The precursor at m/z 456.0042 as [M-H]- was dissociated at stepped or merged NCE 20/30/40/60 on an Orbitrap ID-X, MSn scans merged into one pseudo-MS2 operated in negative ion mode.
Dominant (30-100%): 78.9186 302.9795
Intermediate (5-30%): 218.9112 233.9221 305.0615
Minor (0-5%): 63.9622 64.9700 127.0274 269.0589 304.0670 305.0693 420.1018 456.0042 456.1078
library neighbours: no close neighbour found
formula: C17H20BrN3O3S2
fragments: 302.9795 C10H12BrN2O2S-; 233.9221 C6H5BrNO2S-; 218.9112 C6H4BrO2S-; 78.9186 Br-
smiles: N(C(=O)N1CCN(S(=O)(=O)c2cccc(Br)c2)CC1)C(C)c1cccs1
